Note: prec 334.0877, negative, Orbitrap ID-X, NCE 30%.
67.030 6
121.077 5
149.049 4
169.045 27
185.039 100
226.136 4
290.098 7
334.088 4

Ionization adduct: [M-H]-
Possible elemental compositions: C16H13N7S (-1.0 ppm), C15H17N3O4S (+3.0 ppm), C12H16ClF2N5O2 (-3.2 ppm); 39 CHNOPSFCl formulas within 5 ppm
Which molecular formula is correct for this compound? C15H17N3O4S
Which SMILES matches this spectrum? CN(c1ccc(C(=O)O)cc1)S(=O)(=O)c1ccnn1C1CCC1
